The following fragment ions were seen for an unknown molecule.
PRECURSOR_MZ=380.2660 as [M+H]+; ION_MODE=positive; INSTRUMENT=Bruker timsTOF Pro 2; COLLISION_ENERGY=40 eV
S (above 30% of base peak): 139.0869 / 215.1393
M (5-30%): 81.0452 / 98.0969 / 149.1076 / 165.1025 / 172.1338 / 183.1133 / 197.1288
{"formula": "C19H33N5O3", "smiles": "COCC(O)CN1CCC(NC(=O)NCc2ccn(C3CCCC3)n2)CC1"}
